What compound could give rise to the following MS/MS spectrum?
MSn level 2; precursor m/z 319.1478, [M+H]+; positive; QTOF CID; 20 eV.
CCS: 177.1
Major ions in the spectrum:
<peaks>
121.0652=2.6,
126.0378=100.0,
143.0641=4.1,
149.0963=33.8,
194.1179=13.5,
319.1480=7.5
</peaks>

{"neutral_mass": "318.1402", "precursor_ion": "C17H23N2O2S+", "fragments": "194.1179 C11H16NO2+; 149.0963 C10H13O+; 143.0641 C6H11N2S+; 126.0378 C6H8NS+", "formula": "C17H22N2O2S", "rdbe": "8", "groups": "amide, methoxy, benzene ring, thiazole", "smiles": "CCC(C(=O)NC(C)(C)c1nccs1)c1ccc(OC)cc1"}
